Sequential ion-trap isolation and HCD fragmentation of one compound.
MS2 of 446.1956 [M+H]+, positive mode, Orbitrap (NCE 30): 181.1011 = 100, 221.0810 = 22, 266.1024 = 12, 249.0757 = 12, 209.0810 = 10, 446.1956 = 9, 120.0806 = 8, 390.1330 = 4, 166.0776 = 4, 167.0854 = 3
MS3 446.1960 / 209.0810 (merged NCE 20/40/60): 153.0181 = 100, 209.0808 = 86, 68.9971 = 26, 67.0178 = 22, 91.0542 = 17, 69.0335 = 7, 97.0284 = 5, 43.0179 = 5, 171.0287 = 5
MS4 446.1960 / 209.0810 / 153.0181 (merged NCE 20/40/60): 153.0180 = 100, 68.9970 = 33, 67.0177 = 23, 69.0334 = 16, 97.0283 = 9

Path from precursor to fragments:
C27H28NO5+, minus C16H15NO gives C11H13O4+, minus C4H8 gives C7H5O4+
1. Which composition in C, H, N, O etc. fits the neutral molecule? C27H27NO5
2. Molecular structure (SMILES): CC1(C)CC(=O)c2c(O)cc(OCC(=O)NCC(c3ccccc3)c3ccccc3)cc2O1
3. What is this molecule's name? N-(2,2-diphenylethyl)-2-[(5-hydroxy-2,2-dimethyl-4-oxo-3,4-dihydro-2H-chromen-7-yl)oxy]acetamide
